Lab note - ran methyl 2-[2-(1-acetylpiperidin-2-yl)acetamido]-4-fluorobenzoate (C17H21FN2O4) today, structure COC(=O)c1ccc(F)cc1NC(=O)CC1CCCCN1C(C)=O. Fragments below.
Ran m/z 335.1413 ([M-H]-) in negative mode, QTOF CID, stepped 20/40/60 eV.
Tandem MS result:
Abundant (above 30% of base peak) | 293.1311,303.1159,335.1412
Less abundant (5-30%) | 110.0415,134.0412,168.0466,178.0308,188.0870,217.1155,259.1241,261.1045
Low abundance (below 5%) | 93.0143
